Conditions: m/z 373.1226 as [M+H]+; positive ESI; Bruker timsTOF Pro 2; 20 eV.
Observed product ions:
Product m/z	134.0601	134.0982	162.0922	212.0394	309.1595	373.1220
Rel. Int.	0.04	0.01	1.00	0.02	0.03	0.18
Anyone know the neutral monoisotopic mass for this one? 372.1144
What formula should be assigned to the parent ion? C19H21N2O4S+
MS2 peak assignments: 162.0922 C10H12NO+; 134.0601 C8H8NO+
Fragment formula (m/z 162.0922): C10H12NO+
For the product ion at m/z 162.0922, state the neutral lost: C9H9NO3S
Formula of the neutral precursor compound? C19H20N2O4S
Total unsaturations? 11
Which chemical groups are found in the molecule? lactam, aniline nitrogen, sulfonamide, benzene ring
Can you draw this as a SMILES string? c12cc(S(=O)(=O)N3CC(C)Oc4cc(C)ccc43)ccc1CCNC2=O
Compound: 7-[(2,7-dimethyl-3,4-dihydro-2H-1,4-benzoxazin-4-yl)sulfonyl]-1,2,3,4-tetrahydroisoquinolin-1-one
